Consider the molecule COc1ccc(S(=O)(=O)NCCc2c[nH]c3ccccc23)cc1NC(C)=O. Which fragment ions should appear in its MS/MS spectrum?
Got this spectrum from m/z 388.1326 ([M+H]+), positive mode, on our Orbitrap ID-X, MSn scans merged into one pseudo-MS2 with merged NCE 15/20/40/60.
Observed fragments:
strong (>30%): 144.0807
medium (5-30%): 91.0542 115.0542 117.0573 117.0698 143.0729
weak (<5%): 63.0228 65.0385 77.0385 89.0385 90.0464 116.0620 142.0651 145.0647 155.0602 388.1328
